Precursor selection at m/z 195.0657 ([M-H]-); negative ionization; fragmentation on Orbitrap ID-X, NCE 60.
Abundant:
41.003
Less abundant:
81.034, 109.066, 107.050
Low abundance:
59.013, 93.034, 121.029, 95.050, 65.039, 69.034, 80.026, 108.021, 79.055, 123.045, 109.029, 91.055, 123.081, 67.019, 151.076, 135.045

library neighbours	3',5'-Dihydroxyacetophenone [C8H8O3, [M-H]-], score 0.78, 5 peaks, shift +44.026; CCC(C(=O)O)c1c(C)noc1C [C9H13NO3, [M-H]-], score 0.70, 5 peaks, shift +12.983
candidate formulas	C5H13ClN4O2 (+1.4 ppm), C8H14F2OS (-1.9 ppm), C10H12O4 (-3.0 ppm), C11H13FS (+4.0 ppm)
formula	C10H12O4
diagnostic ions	59.013 = acetate or sugar cross-ring ion
rdbe	5
class	Organoheterocyclic compounds > Pyrans > Pyranones and derivatives
groups	carboxylic acid
smiles	Cc1oc(=O)ccc1CCCC(=O)O
